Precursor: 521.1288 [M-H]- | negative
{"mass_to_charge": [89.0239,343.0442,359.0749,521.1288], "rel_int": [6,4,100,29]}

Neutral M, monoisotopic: 522.1373. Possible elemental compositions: C26H26ClF3N2O2S (+1.0 ppm), C24H26O13 (-2.4 ppm), C19H30Cl2F2N2O8 (+2.6 ppm), C28H24ClF5O2 (-4.6 ppm), C19H26ClF6N4O2P (-4.9 ppm); 293 CHNOPSFCl formulas within 5 ppm. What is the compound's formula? C24H26O13. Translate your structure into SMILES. COc1cc(OC)c(-c2coc3cc(OC4OC(CO)C(O)C(O)C4O)c(OC)c(O)c3c2=O)cc1O. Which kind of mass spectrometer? Orbitrap ID-X. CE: NCE 20%.
